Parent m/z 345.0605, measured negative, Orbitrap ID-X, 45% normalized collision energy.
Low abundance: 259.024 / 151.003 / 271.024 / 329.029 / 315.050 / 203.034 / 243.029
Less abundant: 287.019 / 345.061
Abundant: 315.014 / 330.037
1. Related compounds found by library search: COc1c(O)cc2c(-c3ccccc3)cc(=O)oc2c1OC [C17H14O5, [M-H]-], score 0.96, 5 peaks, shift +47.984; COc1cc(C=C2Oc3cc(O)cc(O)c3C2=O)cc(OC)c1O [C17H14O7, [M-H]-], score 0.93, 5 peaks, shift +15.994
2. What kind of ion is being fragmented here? [M-H]-
3. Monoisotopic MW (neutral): 346.0689
4. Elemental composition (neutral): C17H14O8
5. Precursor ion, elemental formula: C17H13O8-
6. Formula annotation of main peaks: 330.037 C16H10O8-, 315.014 C15H7O8-, 287.019 C14H7O7-
7. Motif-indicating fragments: 151.003 = flavonoid A-ring RDA ion (1,3A-)
8. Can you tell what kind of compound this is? Phenylpropanoids and polyketides > Flavonoids
9. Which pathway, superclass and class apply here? Shikimates and Phenylpropanoids > Flavonoids
10. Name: Syringetin
11. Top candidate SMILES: COc1cc(-c2oc3cc(O)cc(O)c3c(=O)c2O)cc(OC)c1O
12. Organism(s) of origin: Pinus halepensis, Pinus brutia
